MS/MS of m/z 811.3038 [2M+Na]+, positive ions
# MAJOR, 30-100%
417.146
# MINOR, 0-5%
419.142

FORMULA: C22H23ClN4O
INSTRUMENT: Bruker timsTOF Pro 2
COLLISION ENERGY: 20/40/60 eV combined
CCS: 271.7
